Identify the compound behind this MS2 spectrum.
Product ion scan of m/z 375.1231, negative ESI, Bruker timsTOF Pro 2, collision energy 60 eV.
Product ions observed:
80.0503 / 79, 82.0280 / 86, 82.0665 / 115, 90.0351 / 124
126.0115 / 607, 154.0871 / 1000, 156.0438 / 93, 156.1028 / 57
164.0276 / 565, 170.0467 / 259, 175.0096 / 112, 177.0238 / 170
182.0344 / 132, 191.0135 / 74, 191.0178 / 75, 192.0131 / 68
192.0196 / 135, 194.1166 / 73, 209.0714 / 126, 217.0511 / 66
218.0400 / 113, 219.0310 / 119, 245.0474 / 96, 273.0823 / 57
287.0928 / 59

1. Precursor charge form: [M-H]-
2. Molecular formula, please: C18H21ClN4O3
3. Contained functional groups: carboxylic acid, amide, benzene ring, piperidine, aryl chloride
4. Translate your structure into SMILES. C1CCC(CCC(=O)O)CN1C(=O)c1nnn(-c2ccccc2Cl)c1C
